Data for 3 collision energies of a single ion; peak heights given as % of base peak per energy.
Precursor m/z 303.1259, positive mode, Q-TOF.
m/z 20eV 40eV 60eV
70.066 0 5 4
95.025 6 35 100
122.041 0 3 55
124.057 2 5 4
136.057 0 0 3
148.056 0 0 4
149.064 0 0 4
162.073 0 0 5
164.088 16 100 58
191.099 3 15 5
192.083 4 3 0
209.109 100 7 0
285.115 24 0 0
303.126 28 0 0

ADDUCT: [M+H]+
FRAGMENTS: 285.115 C15H14FN4O+, 209.109 C11H14FN2O+, 191.099 C11H12FN2+, 164.088 C10H11FN+, 122.041 C7H5FN+
FORMULA: C15H15FN4O2
SMILES: O=C(NC1CCCN(c2ccccc2F)C1=O)c1cn[nH]c1
